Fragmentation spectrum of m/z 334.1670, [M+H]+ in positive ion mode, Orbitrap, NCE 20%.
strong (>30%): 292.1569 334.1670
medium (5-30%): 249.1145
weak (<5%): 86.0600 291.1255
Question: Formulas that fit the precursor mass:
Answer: C16H20FN5O2 (-1.1 ppm), C8H22ClF2N9O (-2.0 ppm), C15H27NO5S (-3.8 ppm); 19 CHNOPSFCl formulas within 5 ppm
Question: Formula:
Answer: C16H20FN5O2
Question: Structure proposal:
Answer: CC(=O)N1CCN(c2cc(-c3noc(C(C)(C)F)n3)ccn2)CC1
